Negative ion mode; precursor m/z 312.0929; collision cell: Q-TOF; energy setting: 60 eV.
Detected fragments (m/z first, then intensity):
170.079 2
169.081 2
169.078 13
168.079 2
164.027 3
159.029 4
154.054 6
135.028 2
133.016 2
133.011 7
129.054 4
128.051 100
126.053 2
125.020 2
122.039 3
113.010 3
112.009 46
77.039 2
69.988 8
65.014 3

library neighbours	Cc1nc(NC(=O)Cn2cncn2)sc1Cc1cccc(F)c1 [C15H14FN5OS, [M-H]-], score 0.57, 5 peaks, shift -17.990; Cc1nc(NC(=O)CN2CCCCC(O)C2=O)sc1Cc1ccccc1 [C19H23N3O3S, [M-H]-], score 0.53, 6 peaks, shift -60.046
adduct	[M-H]-
neutral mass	313.0997
candidate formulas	C15H15N5OS (+1.4 ppm), C12H16FN5O2S (-2.2 ppm), C17H13F2N3O (-8.0 ppm), C11H17F2NO7 (+9.2 ppm); 45 CHNOPSFCl formulas within 10 ppm
formula	C15H15N5OS
fragments	159.029 C10H7S-; 112.009 C4H4N2S-
smiles	c1cccc(Cc2sc(NC(=O)Cn3ccnn3)nc2C)c1
name	N-(5-benzyl-4-methyl-1,3-thiazol-2-yl)-2-(1H-1,2,3-triazol-1-yl)acetamide
